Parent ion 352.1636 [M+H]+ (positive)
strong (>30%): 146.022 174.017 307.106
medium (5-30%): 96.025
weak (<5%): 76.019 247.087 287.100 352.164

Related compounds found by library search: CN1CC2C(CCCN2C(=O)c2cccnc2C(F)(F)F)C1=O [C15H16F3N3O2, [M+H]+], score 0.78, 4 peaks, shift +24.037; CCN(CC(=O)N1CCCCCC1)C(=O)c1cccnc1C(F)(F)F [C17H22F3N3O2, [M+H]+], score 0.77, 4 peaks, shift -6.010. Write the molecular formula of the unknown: C18H20F3N3O. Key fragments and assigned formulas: 307.106 C16H14F3N2O+, 174.017 C7H3F3NO+, 146.022 C6H3F3N+. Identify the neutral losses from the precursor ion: C2H7N (dimethylamine or ethylamine) to 307.106. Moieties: amide; tertiary amine; benzene ring; pyridine; trifluoromethyl. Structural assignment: Cc1ccc(C(CNC(=O)c2cccnc2C(F)(F)F)N(C)C)cc1. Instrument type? Bruker timsTOF Pro 2. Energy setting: 20/40/60 eV combined. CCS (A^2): 178.5.
